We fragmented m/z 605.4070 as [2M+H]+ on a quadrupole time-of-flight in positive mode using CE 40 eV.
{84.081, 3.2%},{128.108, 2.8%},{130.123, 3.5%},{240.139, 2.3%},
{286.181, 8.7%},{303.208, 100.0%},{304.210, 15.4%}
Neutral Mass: 302.1994
Formula: C18H26N2O2
Fragments: 303.208 C18H27N2O2+; 286.181 C18H24NO2+; 130.123 C7H16NO+; 84.081 C5H10N+
Diagnostic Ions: 84.081 = tetrahydropyridinium (piperidine type)
Smiles: CCOC1CCCN(C(=O)Cc2cccc3c2CCNC3)C1
Name: 1-(3-ethoxypiperidin-1-yl)-2-(1,2,3,4-tetrahydroisoquinolin-5-yl)ethan-1-one
